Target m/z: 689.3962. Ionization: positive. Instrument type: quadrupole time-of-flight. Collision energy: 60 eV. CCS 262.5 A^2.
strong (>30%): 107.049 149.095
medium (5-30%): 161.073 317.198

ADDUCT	[2M+H]+
FORMULA	C17H24N6O2
PRECURSOR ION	C34H49N12O4+
FRAGMENTS	149.095 C10H13O+; 107.049 C7H7O+
SMILES	CC(C)Oc1cccc(CN2CCN(C(=O)Cn3cnnn3)CC2)c1
